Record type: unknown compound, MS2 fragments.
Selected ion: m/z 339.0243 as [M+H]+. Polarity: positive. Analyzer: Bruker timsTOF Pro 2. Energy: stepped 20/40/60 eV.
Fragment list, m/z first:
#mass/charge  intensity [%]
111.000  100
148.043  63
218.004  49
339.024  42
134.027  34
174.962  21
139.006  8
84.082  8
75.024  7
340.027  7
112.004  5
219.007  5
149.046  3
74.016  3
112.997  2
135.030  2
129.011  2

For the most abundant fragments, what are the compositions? 218.004 C8H9ClNO2S+, 174.962 C6H4ClO2S+, 148.043 C5H10NO2S+, 134.027 C4H8NO2S+, 111.000 C6H4Cl+, 84.082 C5H10N+, 75.024 C6H3+
What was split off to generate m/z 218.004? C3H7NO2S
State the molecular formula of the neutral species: C11H15ClN2O4S2
Groups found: sulfonamide, benzene ring, aryl chloride
Can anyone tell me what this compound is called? 3-chloro-N-[2-(1,1-dioxo-1lambda6,2-thiazolidin-2-yl)ethyl]benzene-1-sulfonamide
Output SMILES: O=S(=O)(NCCN1CCCS1(=O)=O)c1cccc(Cl)c1
